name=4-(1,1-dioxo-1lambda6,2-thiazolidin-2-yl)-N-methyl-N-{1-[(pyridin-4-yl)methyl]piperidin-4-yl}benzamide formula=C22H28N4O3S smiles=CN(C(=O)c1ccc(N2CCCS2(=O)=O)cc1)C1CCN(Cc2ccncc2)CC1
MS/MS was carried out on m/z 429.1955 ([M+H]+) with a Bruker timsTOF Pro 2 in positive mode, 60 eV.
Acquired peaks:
77.0384  3 (C6H5+)
78.0337  3 (C5H4N+)
92.0495  10 (C6H6N+)
104.0496  10 (C7H6N+)
117.0567  6
121.0764  2 (C7H9N2+)
131.0726  3 (C9H9N+)
132.0450  100 (C8H6NO+)
158.0600  3 (C10H8NO+)
160.0758  7 (C10H10NO+)
175.1236  9 (C11H15N2+)
224.0384  77 (C10H10NO3S+)
226.0356  6
CCS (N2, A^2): 211.7
